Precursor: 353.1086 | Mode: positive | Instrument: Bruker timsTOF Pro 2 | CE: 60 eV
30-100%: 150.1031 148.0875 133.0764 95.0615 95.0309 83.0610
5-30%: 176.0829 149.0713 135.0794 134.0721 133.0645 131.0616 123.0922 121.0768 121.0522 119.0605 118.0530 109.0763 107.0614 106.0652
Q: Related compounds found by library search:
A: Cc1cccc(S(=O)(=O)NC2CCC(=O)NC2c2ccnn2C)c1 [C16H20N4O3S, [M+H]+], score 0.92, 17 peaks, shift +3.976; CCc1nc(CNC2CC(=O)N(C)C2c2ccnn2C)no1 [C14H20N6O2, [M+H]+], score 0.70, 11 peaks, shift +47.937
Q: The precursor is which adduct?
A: [M+H]+
Q: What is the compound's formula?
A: C15H17FN4O3S
Q: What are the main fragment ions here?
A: 150.1031 C8H12N3+; 133.0764 C8H9N2+; 119.0605 C7H7N2+; 109.0763 C6H9N2+; 83.0610 C4H7N2+
Q: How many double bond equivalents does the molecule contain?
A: 9
Q: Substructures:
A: lactam; sulfonamide; benzene ring; pyrazole; aryl fluoride
Q: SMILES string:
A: Cn1nccc1C1NC(=O)CCC1NS(=O)(=O)c1ccccc1F
